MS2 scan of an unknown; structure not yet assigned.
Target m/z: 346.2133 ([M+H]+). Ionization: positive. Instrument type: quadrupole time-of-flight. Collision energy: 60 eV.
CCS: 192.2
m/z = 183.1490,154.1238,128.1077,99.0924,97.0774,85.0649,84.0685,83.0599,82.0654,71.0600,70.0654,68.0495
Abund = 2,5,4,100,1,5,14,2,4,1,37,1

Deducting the [M+H]+ adduct from the precursor gives 346.2133 - 1.0073 = 345.2060 Da.
Mass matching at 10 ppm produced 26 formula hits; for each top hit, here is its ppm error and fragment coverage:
C12H27N9OS +0.3 ppm, 100%
C16H28FN3O4 -1.0 ppm, 100%
C19H27N3O3 +2.3 ppm, 100%
Parsimony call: C19H27N3O3 (+2.3 ppm, RDBE 8) beats C12H27N9OS, which covers the fragments equally but needs more heteroatom kinds.
Main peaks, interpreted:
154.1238 C9H16NO+, loss of C10H12N2O2
99.0924 C5H11N2+, loss of C14H17NO3
85.0649 C5H9O+, loss of C14H19N3O2
84.0685 C4H8N2+, loss of C15H20NO3
70.0654 C4H8N+, loss of C15H20N2O3
Which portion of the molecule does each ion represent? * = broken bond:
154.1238 *CCN(CC*)C(=O)CC(C)C
99.0924 *CN1CCN(*)CC1
85.0649 *C(=O)CC(C)C
84.0685 *N1CCN(*)CC1
Formula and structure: C19H27N3O3; CC(C)CC(=O)N1CCN(CC(=O)N2CCOc3ccccc32)CC1
